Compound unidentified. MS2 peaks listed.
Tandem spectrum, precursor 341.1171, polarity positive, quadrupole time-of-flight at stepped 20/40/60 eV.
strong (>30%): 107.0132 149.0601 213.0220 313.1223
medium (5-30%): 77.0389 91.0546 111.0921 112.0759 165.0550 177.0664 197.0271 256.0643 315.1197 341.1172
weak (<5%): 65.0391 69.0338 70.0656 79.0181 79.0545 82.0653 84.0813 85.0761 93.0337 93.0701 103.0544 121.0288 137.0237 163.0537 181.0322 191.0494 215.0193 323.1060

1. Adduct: [M+H]+
2. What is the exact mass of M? 340.1093
3. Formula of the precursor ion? C15H21N2O5S+
4. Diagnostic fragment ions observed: 77.0389 = phenyl
5. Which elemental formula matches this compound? C15H20N2O5S
6. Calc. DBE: 7
7. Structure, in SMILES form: CC1(C)C(=O)NCCN1S(=O)(=O)c1ccc2c(c1)OCCCO2
